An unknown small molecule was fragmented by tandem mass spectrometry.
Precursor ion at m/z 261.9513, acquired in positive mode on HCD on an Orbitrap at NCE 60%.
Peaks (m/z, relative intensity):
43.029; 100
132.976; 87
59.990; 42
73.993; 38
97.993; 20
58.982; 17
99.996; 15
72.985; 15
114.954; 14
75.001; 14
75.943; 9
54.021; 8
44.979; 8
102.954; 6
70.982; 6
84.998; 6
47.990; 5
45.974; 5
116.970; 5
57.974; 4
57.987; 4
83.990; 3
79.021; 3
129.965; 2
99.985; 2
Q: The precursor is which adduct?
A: [M+H]+
Q: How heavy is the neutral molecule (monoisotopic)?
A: 260.9449
Q: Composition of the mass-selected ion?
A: C5H4N5O2S3+
Q: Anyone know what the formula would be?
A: C5H3N5O2S3
Q: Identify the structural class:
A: Aryl thioethers
Q: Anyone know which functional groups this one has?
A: aniline nitrogen; nitro; thiazole
Q: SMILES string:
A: s1c(N)nnc1Sc1ncc([N+](=O)[O-])s1
